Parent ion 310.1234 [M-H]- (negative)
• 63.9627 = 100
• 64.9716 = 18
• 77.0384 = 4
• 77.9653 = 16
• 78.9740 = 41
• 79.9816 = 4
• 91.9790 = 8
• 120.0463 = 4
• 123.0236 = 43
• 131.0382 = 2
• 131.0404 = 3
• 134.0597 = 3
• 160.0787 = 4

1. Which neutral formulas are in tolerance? C14H21N3O3S (+1.0 ppm), C11H22FN3O4S (-2.7 ppm), C9H22ClN7OS (+3.8 ppm), C11H20ClF2N5O (-5.7 ppm); 35 CHNOPSFCl formulas within 10 ppm
2. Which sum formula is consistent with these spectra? C14H21N3O3S
3. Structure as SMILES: CN(C)S(=O)(=O)NC1CCCN(C(=O)c2ccccc2)C1
4. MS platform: Bruker timsTOF Pro 2
5. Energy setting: 60 eV
6. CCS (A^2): 170.3
